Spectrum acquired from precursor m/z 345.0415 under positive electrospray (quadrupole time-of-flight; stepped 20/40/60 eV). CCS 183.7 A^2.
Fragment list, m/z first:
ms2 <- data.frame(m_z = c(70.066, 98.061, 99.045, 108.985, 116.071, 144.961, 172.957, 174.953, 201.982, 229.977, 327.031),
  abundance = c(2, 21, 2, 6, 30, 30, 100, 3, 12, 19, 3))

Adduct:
[M+H]+
What's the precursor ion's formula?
C14H15Cl2N2O4+
Major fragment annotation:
327.031 C14H13Cl2N2O3+, 229.977 C9H6Cl2NO2+, 201.982 C8H6Cl2NO+, 172.957 C7H3Cl2O+, 144.961 C6H3Cl2+, 116.071 C5H10NO2+, 108.985 C6H2Cl+, 98.061 C5H8NO+
Characteristic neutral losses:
H2O (water) to 327.031
Molecular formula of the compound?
C14H14Cl2N2O4
What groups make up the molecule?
carboxylic acid; amide; benzene ring; aryl chloride
Annotation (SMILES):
O=C(CNC(=O)c1ccc(Cl)c(Cl)c1)NC1CC(C(=O)O)C1
